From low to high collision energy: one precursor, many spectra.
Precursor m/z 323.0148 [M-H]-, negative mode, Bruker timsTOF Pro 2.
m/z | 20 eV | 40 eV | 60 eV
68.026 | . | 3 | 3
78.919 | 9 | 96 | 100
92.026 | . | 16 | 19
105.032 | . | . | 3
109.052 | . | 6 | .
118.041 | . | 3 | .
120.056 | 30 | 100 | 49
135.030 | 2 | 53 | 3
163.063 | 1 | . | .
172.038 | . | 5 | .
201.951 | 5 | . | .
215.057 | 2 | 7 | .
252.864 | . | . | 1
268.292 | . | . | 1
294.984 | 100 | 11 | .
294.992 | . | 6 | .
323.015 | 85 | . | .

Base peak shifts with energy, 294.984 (C10H8BrN4O2-) first, then 78.919 (Br-) at the top of the ramp.
fragments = 294.984 C10H8BrN4O2-, 135.030 C5H3N4O-, 120.056 C6H6N3-, 92.026 C4H2N3-, 78.919 Br-
formula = C12H13BrN4O2
smiles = Cc1cc(Br)oc1C(=O)NC1(c2nnc[nH]2)CCC1
